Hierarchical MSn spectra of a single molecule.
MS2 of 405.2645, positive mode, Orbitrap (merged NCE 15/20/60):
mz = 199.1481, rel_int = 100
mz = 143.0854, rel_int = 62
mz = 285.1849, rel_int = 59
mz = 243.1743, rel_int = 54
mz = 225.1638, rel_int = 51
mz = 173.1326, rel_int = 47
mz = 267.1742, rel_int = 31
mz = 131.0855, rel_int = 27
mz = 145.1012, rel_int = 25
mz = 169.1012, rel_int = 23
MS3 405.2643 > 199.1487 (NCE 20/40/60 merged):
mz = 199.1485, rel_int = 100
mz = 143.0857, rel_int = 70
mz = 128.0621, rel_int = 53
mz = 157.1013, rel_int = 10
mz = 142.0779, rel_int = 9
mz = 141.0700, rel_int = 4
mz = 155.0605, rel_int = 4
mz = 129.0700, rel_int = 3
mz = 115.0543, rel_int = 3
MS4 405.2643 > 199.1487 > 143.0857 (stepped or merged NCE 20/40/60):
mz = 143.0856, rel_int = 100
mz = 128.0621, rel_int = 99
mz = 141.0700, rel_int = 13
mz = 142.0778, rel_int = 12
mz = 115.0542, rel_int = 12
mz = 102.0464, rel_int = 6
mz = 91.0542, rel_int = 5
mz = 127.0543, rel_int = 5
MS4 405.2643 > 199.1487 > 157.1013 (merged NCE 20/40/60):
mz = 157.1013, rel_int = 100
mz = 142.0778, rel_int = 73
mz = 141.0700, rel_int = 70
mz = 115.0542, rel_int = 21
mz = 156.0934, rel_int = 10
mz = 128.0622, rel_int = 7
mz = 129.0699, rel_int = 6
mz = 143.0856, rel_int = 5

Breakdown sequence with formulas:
C24H37O5+ -(C9H18O5)-> C15H19+ -(C4H8)-> C11H11+
C24H37O5+ -(C9H18O5)-> C15H19+ -(C3H6)-> C12H13+
Which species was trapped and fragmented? [M+H]+
Neutral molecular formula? C24H36O5
Name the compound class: Lactones / Delta valerolactones
2D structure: C1C(C)C=C2C=CC(C)C(CCC3CC(O)CC(=O)O3)C2C1OC(=O)C(C)CC
Compound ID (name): lovastatin
